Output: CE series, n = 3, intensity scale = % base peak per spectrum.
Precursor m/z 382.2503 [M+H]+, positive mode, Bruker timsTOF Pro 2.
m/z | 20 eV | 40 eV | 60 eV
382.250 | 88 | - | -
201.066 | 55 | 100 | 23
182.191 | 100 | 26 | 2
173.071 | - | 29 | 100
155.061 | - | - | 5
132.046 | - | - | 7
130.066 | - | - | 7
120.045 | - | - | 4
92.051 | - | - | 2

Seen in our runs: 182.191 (C12H24N+) tops the low-energy scan, 173.071 (C10H9N2O+) tops the high-energy scan.
Q: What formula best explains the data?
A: C23H31N3O2
Q: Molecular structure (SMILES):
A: O=C(CCc1nc2ccccc2c(=O)[nH]1)N1CCCC1CCC1CCCCC1
Q: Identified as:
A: 2-{3-[2-(2-cyclohexylethyl)pyrrolidin-1-yl]-3-oxopropyl}-3,4-dihydroquinazolin-4-one
